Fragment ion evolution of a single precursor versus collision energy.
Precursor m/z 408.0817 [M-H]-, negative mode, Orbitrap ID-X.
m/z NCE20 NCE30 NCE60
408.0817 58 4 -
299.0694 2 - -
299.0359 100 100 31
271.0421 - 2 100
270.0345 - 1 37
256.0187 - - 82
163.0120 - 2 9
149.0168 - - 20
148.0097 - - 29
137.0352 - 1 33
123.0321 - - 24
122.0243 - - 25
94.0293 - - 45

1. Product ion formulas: 270.0345 C13H8N3O2S-; 256.0187 C12H6N3O2S-; 149.0168 C7H5N2S-; 148.0097 C7H4N2S-; 137.0352 C6H5N2O2-; 123.0321 C6H5NO2-; 122.0243 C6H4NO2-; 94.0293 C5H4NO-
2. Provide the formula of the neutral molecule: C21H16FN3O3S
3. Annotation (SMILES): Fc1ccc(COc2cn(C)c(C(=O)Nc3nc4ccccc4s3)cc2=O)cc1
